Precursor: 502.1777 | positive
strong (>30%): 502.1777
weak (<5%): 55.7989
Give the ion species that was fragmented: [M+H]+. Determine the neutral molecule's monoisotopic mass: 501.1700. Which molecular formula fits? C28H24FN3O5. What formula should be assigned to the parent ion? C28H25FN3O5+. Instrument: Orbitrap ID-X. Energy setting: NCE 20.
